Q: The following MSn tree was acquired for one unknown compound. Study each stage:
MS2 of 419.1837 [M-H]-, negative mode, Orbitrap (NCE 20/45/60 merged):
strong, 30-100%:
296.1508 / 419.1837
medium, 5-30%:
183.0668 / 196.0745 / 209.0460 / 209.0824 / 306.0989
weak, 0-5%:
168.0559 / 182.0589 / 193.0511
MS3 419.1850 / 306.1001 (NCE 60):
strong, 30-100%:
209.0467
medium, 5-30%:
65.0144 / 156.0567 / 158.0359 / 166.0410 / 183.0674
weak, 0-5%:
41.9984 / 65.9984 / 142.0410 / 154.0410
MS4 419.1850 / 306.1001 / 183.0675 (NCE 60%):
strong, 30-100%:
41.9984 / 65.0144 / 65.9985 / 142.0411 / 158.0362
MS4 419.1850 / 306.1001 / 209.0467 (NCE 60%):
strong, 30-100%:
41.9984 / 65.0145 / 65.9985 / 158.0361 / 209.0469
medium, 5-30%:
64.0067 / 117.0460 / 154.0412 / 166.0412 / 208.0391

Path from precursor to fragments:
C22H23N6O3-, minus C6H11NO gives C16H12N5O2-, minus C6H5NO2 gives C10H7N4-
C22H23N6O3-, minus C6H11NO gives C16H12N5O2-, minus C5H7NO gives C11H5N4O-
Q: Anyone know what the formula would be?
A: C22H24N6O3
Q: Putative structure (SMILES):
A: Nc1c(C(=O)NCc2ccco2)c2nc3ccccc3nc2n1CCN1CCOCC1
